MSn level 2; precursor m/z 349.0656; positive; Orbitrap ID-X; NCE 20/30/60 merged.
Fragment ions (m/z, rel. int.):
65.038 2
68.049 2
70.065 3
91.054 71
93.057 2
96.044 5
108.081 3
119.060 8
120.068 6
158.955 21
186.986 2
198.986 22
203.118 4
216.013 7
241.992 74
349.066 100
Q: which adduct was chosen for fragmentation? [M+H]+. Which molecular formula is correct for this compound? C15H17BrN4O. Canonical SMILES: O=C(NCc1ccccc1)N1CC(Cn2cc(Br)cn2)C1.
